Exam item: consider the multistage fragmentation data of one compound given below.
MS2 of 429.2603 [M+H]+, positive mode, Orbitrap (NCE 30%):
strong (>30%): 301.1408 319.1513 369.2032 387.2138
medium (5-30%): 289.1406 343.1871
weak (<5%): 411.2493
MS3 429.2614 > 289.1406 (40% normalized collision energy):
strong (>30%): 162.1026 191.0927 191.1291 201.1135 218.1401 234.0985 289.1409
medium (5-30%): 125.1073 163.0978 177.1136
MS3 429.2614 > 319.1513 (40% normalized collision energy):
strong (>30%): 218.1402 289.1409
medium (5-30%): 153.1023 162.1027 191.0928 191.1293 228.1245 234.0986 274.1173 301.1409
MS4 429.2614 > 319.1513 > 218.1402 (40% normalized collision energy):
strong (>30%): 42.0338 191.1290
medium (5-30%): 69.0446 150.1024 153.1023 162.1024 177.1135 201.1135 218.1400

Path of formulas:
C22H33N6O3+ -(C9H16O)-> C13H17N6O2+
Formula	C22H32N6O3
Smiles	CCc1cc(CC)n(-c2nc3c(c(=O)n(CC(=O)C(C)(C)C)c(=O)n3C)n2C(C)C)n1
